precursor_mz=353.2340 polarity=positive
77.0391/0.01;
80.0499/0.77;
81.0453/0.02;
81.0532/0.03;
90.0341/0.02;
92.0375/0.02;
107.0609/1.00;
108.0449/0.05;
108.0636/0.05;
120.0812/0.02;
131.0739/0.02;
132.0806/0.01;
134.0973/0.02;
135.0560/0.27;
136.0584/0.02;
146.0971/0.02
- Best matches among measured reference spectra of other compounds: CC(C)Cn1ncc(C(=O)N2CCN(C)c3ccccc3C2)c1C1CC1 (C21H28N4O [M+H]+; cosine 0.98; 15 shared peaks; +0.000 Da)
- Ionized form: [M+H]+
- Neutral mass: 352.2263
- Give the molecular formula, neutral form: C21H28N4O
- Assign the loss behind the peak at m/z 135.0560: C14H22N2
- Canonical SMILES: CCC(C)n1ncc(C(=O)N2CCN(C)c3ccccc3C2)c1C1CC1
- Which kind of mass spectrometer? Bruker timsTOF Pro 2
- Energy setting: 60 eV
- Collision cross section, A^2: 185.7
